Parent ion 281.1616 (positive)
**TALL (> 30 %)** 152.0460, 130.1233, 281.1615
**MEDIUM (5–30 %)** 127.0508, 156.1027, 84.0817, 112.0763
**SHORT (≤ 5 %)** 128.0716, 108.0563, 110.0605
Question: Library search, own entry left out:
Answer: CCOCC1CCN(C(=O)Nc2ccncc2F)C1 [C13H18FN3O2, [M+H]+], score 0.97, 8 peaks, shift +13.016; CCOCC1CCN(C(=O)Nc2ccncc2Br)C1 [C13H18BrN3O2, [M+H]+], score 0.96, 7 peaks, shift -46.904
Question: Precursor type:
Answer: [M+H]+
Question: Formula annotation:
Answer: C13H20N4O3
Question: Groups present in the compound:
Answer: methoxy, urea, pyrrolidine, pyrimidine
Question: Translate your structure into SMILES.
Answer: CCOCC1CCN(C(=O)Nc2ccnc(OC)n2)C1
Question: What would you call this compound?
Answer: 3-(ethoxymethyl)-N-(2-methoxypyrimidin-4-yl)pyrrolidine-1-carboxamide
Question: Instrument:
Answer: Bruker timsTOF Pro 2
Question: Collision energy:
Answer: 20 eV
Question: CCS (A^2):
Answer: 169.6
